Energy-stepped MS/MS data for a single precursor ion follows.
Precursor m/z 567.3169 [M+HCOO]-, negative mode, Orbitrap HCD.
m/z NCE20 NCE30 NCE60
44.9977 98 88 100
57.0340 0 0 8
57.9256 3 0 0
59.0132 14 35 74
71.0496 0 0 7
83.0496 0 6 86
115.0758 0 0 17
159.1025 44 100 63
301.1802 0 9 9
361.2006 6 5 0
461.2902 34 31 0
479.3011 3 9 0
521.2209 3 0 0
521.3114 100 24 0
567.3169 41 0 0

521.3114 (C29H45O8-) dominates at low energy and 44.9977 (CHO2-) at high energy.
FORMULA	C29H46O8
CLASS	Lipids and lipid-like molecules / Steroids and steroid derivatives
SMILES	CC(=O)OC1CC2(C)C(CC1O)C(=O)C=C1C2CCC2(C)C(C(C)(O)C(O)CCC(C)(C)O)CCC12O
NAME	2-O-Acetyl-20-hydroxyecdysone
